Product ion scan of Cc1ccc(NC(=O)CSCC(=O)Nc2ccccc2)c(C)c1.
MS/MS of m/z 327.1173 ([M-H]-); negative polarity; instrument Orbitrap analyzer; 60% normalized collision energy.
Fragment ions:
intense, over 30%:
92.0499, 158.0602
moderate, 5 to 30%:
41.0028, 120.0812, 131.0369, 136.0217, 156.0811
